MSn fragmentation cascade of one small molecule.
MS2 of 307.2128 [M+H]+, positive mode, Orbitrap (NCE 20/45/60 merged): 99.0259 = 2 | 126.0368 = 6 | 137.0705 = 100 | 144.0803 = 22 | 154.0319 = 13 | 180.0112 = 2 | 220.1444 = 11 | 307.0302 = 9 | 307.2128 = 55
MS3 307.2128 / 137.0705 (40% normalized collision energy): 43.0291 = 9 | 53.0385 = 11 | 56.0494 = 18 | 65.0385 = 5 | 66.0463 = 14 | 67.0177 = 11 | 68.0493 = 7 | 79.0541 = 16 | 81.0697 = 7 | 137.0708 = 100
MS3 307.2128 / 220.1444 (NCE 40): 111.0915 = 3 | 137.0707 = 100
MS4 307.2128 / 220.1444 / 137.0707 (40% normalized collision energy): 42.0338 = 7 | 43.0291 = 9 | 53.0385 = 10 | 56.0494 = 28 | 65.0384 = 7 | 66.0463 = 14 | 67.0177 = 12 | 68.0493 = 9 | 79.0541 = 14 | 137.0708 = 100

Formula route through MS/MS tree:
C16H27N4O2+, minus C9H18N2O gives C7H9N2O+
C16H27N4O2+, minus C4H9NO gives C12H18N3O+, minus C5H9N gives C7H9N2O+
Question: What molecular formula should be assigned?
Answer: C16H26N4O2
Question: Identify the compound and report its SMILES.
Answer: Cc1nn(C)c(C)c1C(=O)NCC1(N2CCOCC2)CCC1
